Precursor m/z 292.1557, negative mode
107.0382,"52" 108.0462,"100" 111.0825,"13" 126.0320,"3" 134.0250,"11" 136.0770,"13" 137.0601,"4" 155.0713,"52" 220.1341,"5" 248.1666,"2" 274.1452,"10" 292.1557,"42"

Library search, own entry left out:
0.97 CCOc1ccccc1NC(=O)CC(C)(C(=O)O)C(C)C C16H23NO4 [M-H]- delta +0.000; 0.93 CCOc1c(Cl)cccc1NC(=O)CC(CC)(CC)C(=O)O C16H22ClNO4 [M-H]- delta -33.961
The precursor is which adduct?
[M-H]-
What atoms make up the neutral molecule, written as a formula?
C16H23NO4
Observed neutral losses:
H2O (water) to 274.1452
Which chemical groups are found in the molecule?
carboxylic acid, amide, benzene ring
Suggested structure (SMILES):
CCOc1ccccc1NC(=O)CC(CC)(CC)C(=O)O
Instrument:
Bruker timsTOF Pro 2
Energy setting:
stepped 20/40/60 eV
CCS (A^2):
168.6
